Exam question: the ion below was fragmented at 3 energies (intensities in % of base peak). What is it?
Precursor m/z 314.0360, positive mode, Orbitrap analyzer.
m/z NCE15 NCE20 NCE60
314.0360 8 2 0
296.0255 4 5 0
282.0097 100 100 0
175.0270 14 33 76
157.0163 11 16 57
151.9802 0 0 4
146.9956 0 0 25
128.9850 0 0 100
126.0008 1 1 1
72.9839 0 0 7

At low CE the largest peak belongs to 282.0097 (C11H9ClN3O2S+); by high CE, 128.9850 (C4H2ClN2O+) is largest.
ADDUCT	[M+H]+
FRAGMENTS	282.0097 C11H9ClN3O2S+; 157.0163 C6H6ClN2O+; 128.9850 C4H2ClN2O+
FORMULA	C12H12ClN3O3S
SMILES	CCn1cc(Cl)c(C(=O)Nc2ccsc2C(=O)OC)n1
